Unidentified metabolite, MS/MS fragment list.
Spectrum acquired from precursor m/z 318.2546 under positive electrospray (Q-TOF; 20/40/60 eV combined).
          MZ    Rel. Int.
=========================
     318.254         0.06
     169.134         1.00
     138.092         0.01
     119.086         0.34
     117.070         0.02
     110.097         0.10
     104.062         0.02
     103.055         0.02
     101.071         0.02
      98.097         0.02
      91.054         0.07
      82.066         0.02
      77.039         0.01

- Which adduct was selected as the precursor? [M+H]+
- what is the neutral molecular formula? C19H31N3O
- Best-matching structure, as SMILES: CNC(=O)CN1CCC(CN(C)Cc2ccc(C)cc2C)CC1
